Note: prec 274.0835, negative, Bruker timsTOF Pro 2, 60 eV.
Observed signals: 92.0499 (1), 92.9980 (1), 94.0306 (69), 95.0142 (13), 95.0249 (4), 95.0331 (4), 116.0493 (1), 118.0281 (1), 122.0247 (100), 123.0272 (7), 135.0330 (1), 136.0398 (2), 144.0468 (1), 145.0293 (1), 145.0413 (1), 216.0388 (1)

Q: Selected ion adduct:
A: [M-H]-
Q: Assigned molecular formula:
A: C13H13N3O4
Q: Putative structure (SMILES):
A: COc1ccc(NC(=O)c2ccc(=O)[nH]n2)cc1OC
